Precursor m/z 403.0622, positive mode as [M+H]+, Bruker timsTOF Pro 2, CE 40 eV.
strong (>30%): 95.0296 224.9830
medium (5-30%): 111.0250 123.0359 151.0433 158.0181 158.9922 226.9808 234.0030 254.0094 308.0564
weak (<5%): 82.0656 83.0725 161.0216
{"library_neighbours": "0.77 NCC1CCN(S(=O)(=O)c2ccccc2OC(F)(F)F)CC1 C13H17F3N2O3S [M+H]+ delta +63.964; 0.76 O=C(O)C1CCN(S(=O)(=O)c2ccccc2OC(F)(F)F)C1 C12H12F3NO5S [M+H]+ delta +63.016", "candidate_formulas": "C13H18ClF2N2O6P (-2.4 ppm), C27H14S2 (+3.1 ppm), C13H17F3N2O5S2 (+4.5 ppm), C16H17ClF5O2P (-6.4 ppm); 258 CHNOPSFCl formulas within 10 ppm", "formula": "C13H17F3N2O5S2", "fragments": "308.0564 C12H13F3NO3S+; 234.0030 C8H6F2NO3S+; 224.9830 C7H4F3O3S+", "rdbe": "5", "smiles": "CS(=O)(=O)NC1CCCN(S(=O)(=O)c2ccccc2OC(F)(F)F)C1", "name": "N-{1-[2-(trifluoromethoxy)benzenesulfonyl]piperidin-3-yl}methanesulfonamide"}
